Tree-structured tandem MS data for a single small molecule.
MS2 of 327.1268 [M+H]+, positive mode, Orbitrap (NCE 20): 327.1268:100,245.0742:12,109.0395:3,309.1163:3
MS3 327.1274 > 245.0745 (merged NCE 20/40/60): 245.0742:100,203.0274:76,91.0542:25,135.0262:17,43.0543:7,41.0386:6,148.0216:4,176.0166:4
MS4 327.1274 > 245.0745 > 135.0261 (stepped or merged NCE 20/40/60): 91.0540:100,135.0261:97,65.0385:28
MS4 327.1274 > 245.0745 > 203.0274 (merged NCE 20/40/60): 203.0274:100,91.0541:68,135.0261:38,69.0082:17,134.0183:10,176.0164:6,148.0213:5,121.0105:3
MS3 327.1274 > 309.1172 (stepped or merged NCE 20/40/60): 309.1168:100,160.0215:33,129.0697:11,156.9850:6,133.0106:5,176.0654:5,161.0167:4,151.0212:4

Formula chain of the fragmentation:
C17H19N4OS+ -(C4H6N2)-> C13H13N2OS+ -(C3H6)-> C10H7N2OS+
C17H19N4OS+ -(H2O)-> C17H17N4S+
{"formula": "C17H18N4OS", "smiles": "n1(C)nccc1C(=O)Nc1nc(-c2ccc(C(C)C)cc2)cs1"}
